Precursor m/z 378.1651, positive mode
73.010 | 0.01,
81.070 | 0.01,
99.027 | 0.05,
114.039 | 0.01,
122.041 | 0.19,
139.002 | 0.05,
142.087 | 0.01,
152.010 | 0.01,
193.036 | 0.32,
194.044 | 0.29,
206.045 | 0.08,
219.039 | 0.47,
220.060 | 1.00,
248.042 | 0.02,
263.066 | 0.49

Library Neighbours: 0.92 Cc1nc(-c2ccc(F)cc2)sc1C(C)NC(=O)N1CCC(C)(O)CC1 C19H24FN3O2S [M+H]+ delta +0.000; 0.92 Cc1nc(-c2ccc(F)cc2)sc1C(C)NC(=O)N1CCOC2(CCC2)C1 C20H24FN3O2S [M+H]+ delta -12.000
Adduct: [M+H]+
Formula: C19H24FN3O2S
Fragments: 263.066 C13H12FN2OS+, 220.060 C12H11FNS+, 219.039 C11H8FN2S+
Rdbe: 9
Smiles: Cc1nc(-c2ccc(F)cc2)sc1C(C)NC(=O)N1CCC(CO)CC1
Name: N-{1-[2-(4-fluorophenyl)-4-methyl-1,3-thiazol-5-yl]ethyl}-4-(hydroxymethyl)piperidine-1-carboxamide
Instrument: Bruker timsTOF Pro 2
Collision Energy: 60 eV
Ccs: 195.8
